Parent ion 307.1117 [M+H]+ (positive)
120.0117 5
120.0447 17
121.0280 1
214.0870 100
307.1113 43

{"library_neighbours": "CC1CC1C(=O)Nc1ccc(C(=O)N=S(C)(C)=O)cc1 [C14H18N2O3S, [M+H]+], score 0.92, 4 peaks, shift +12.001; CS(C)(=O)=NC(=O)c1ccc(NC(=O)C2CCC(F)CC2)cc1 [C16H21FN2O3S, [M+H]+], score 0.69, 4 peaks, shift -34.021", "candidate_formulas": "C8H18N8OS2 (-0.2 ppm), C13H12F2N6O (+1.2 ppm), C15H18N2O3S (+2.0 ppm), C13H23O4PS (-3.4 ppm), C13H20FO5P (+3.9 ppm); 52 CHNOPSFCl formulas within 10 ppm", "formula": "C15H18N2O3S", "fragments": "214.0870 C13H12NO2+, 120.0447 C7H6NO+, 120.0117 C3H6NO2S+", "rdbe": "8", "groups": "amide; benzene ring; alkyne", "smiles": "C#CCCCC(=O)Nc1ccc(C(=O)N=S(C)(C)=O)cc1", "name": "N-[dimethyl(oxo)-lambda6-sulfanylidene]-4-(hex-5-ynamido)benzamide", "instrument": "Bruker timsTOF Pro 2", "collision_energy": "20 eV", "ccs": "181.0"}
